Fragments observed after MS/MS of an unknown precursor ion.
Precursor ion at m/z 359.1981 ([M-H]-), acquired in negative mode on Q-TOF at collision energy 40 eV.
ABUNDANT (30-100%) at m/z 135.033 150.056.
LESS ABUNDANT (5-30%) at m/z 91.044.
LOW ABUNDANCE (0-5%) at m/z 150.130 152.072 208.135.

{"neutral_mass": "360.2049", "precursor_ion": "C20H27N2O4-", "fragments": "208.135 C12H18NO2-, 150.056 C8H8NO2-, 135.033 C7H5NO2-, 91.044 C6H5N-", "formula": "C20H28N2O4", "rdbe": "8", "groups": "ester, amide, methoxy, benzene ring", "smiles": "COC(=O)c1cccc(NC(=O)C2(CC(=O)NC(C)(C)C)CCCC2)c1"}
